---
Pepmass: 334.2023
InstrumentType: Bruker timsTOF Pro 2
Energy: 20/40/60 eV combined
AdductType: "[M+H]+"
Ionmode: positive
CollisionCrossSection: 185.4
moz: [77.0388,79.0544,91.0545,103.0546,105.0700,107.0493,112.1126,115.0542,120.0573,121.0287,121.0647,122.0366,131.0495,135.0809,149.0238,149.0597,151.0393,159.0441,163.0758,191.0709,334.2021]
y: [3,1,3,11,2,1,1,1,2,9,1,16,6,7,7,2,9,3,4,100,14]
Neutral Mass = 333.1940
Precursor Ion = C19H28NO4+
Formula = C19H27NO4
Rdbe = 7
Name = 1-[3-methoxy-4-(prop-2-en-1-yloxy)benzoyl]-4-(methoxymethyl)azepane
Smiles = C=CCOc1ccc(C(=O)N2CCCC(COC)CC2)cc1OC
